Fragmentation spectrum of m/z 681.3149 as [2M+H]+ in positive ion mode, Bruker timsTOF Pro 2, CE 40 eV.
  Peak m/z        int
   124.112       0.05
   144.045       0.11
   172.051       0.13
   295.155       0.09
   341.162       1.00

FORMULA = C18H20N4O3
SMILES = O=C(O)C1CC2CCCCC2N1C(=O)c1ccc(-n2ccnn2)cc1
